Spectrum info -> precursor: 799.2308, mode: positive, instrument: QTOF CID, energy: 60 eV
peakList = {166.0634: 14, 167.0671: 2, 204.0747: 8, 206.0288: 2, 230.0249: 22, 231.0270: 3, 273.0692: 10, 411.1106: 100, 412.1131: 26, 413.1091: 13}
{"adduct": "[2M+Na]+", "formula": "C18H20N4O4S", "precursor_ion": "C36H40N8NaO8S2+", "smiles": "COC1CC(c2nc(C)no2)N(S(=O)(=O)c2cccc3cc(C)cnc23)C1"}
